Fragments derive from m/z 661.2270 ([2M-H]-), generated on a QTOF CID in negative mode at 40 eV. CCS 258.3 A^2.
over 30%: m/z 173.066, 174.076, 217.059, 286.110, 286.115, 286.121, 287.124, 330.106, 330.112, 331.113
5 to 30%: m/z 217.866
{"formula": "C16H17N3O5", "precursor_ion": "C32H33N6O10-", "smiles": "Cc1cccc2c(=O)n(CC(=O)N3CCOCC3C(=O)O)cnc12", "name": "4-[2-(8-methyl-4-oxo-3,4-dihydroquinazolin-3-yl)acetyl]morpholine-3-carboxylic acid"}
